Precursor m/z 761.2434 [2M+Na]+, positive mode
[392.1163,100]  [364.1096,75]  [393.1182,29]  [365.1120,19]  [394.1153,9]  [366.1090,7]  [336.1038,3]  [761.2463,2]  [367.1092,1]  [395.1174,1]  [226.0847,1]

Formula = C18H19N5O2S
Rdbe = 12
Instrument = Bruker timsTOF Pro 2
Collision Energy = 20/40/60 eV combined
Ccs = 259.6
